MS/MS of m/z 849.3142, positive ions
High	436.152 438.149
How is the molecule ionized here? [2M+Na]+. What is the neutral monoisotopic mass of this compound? 413.1619. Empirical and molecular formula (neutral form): C21H24ClN5O2. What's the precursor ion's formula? C42H48Cl2N10NaO4+. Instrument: Bruker timsTOF Pro 2. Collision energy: 60 eV. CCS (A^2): 279.8.
